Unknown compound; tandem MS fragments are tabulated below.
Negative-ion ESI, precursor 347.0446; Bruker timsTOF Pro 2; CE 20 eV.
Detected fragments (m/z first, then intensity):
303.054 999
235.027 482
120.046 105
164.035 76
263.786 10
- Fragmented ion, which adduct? [M-H]-
- Losses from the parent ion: CO2 (carbon dioxide) to 303.054
- Formula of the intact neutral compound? C16H13ClN2O5
- Can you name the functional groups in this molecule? carboxylic acid, amide, lactam, benzene ring, furan, aryl chloride
- Annotation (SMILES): O=C(O)c1ccc(C(=O)NC2CCN(c3ccccc3Cl)C2=O)o1
